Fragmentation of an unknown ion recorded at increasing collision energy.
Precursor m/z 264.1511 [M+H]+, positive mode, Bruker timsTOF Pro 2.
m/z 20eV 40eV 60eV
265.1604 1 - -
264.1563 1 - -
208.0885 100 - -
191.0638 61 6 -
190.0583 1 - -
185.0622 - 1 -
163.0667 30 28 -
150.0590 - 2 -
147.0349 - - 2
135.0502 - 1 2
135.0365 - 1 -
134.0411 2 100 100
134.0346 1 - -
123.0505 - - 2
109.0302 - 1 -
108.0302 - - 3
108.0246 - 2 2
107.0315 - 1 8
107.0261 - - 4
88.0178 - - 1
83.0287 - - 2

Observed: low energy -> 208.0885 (C10H11FN3O+) base peak; high energy -> 134.0411 (C8H5FN+) base peak.
Which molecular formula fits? C14H18FN3O
Compound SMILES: CC(C)(C)N(CC(N)=O)Cc1ccc(F)cc1C#N
